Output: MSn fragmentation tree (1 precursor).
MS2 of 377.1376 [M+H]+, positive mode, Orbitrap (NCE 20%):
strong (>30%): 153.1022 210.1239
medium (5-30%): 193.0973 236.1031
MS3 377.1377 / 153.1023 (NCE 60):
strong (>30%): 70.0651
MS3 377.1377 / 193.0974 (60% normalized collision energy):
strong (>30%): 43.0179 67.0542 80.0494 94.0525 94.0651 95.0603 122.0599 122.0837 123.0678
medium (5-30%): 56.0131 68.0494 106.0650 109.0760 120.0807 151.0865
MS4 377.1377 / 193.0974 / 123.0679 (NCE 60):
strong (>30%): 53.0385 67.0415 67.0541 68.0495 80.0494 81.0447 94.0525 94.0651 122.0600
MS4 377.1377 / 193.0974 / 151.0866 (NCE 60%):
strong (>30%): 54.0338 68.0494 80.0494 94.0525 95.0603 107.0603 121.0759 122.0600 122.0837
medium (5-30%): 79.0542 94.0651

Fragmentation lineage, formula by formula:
C18H22ClN4O3+, minus C10H9ClN2O2 gives C8H13N2O+
C18H22ClN4O3+, minus C8H9ClN2O gives C10H13N2O2+, minus C3H4NO gives C7H9NO+
C18H22ClN4O3+, minus C8H9ClN2O gives C10H13N2O2+, minus C2H2O gives C8H11N2O+
Which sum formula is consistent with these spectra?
C18H21ClN4O3
What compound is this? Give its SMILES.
Cc1cc(C2CCCN2C(=O)CNC(=O)NCc2ccc(Cl)cc2)no1
